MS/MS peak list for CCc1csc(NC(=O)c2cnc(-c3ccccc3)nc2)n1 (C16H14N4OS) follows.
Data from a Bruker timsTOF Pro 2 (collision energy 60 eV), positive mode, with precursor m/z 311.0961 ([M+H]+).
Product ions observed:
77.0391 139
79.0295 248
85.0112 92
103.0543 132
104.0499 580
126.9962 75
128.0170 169
128.0504 138
130.0655 264
140.0040 442
155.0279 999
157.0770 376
Ion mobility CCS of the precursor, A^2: 175.6
